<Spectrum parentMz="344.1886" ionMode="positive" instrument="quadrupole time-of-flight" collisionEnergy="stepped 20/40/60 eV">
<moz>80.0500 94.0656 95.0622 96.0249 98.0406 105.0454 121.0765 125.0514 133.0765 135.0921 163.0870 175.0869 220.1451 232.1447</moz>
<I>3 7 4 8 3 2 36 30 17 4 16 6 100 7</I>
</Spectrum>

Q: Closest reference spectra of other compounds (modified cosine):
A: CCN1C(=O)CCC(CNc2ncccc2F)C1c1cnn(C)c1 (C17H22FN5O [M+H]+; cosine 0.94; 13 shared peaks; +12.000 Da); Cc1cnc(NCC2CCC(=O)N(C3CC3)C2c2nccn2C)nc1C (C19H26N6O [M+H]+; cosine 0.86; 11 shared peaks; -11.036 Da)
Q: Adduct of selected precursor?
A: [M+H]+
Q: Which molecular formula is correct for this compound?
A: C18H22FN5O
Q: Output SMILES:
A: Cn1cc(C2C(CNc3ccc(F)cn3)CCC(=O)N2C2CC2)cn1
